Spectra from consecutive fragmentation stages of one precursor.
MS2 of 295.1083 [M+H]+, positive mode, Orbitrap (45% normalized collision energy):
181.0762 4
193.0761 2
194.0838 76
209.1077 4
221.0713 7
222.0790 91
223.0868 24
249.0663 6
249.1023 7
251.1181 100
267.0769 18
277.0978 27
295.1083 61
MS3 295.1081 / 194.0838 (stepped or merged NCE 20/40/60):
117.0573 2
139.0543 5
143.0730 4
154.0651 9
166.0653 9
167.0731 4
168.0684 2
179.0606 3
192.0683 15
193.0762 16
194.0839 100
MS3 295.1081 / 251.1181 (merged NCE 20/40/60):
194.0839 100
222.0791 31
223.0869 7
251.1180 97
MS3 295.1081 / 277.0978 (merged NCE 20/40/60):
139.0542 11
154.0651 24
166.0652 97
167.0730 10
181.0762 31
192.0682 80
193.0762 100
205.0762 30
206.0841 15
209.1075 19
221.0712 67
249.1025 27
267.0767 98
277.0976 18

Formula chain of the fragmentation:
C17H15N2O3+, minus C4H5O3 gives C13H10N2+
C17H15N2O3+, minus CO2 gives C16H15N2O+
C17H15N2O3+, minus H2O gives C17H13N2O2+
FORMULA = C17H14N2O3
SMILES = c1cnccc1-c1ccc2c(=O)c(C(=O)O)cn(CC)c2c1
NAME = Rosoxacin
